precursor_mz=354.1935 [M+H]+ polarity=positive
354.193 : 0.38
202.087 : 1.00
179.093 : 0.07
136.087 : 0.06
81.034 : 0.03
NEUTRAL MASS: 353.1852
FORMULA: C19H23N5O2
RDBE: 11
SMILES: Cc1cc(C(=O)NCCc2nnc3n2CCC3)c(C)n1Cc1ccco1
INSTRUMENT: Bruker timsTOF Pro 2
COLLISION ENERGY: 20 eV
CCS: 192.8
